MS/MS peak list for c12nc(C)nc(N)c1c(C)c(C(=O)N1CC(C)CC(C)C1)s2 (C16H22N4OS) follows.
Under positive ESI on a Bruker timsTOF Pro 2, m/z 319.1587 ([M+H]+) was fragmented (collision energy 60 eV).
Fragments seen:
82.995   3
93.045   4
103.030   3
110.007   19
112.113   3 C7H14N+
119.991   3
122.006   4
136.022   4
137.018   100
139.033   2
161.017   3 C8H5N2S+
163.034   11 C8H7N2S+
165.013   15
178.045   25 C8H8N3S+
180.060   2 C8H10N3S+
206.039   9 C9H8N3OS+
